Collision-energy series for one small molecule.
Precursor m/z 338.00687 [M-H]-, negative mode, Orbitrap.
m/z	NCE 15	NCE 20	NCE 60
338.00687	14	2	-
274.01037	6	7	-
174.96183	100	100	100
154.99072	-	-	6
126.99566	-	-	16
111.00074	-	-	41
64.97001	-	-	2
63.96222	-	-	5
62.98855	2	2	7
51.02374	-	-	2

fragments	111.00074 C6H4Cl-
formula	C12H12ClF2NO4S
smiles	c1(S(=O)(=O)N2CCC(C(=O)O)C(F)(F)C2)cccc(Cl)c1
